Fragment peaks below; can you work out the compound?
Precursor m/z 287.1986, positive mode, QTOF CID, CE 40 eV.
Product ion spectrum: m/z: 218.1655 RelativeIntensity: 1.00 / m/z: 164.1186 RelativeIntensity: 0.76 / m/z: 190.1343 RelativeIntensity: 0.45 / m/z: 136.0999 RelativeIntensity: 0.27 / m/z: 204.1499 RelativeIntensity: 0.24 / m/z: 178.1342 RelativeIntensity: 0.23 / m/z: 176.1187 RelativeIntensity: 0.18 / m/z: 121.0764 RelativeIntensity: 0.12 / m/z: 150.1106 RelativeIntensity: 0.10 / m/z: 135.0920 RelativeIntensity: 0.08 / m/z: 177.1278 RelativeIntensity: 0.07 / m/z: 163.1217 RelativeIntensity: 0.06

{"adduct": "[M+H]+", "neutral_mass": "286.1906", "formula": "C15H22N6", "smiles": "CCc1cc(N2CCCC(n3ccnn3)C2)nc(CC)n1", "name": "2,4-diethyl-6-[3-(1H-1,2,3-triazol-1-yl)piperidin-1-yl]pyrimidine"}
